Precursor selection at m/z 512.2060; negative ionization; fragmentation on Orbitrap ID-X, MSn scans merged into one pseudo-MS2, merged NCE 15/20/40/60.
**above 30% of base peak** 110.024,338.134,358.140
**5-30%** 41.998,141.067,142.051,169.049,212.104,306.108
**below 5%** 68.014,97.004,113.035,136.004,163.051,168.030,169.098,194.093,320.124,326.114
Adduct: [M+HCOO]-
Formula: C22H30FN3O7
Smiles: COC(=O)CC(NC(=O)C(C)NC(=O)C(NC(=O)OCc1ccccc1)C(C)C)C(=O)CF
